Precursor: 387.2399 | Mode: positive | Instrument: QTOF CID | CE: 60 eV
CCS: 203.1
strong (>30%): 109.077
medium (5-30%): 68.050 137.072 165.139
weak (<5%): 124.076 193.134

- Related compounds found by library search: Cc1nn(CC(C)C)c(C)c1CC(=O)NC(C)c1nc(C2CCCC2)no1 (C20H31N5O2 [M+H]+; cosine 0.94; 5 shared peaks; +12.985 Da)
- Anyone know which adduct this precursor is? [M+H]+
- From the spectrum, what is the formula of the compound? C21H30N4O3
- List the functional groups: amide, methoxy, benzene ring, pyrazole
- Putative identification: 2-{2-[3,5-dimethyl-1-(2-methylpropyl)-1H-pyrazol-4-yl]-N-methylacetamido}-N-(4-methoxyphenyl)acetamide
- Structure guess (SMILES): COc1ccc(NC(=O)CN(C)C(=O)Cc2c(C)nn(CC(C)C)c2C)cc1
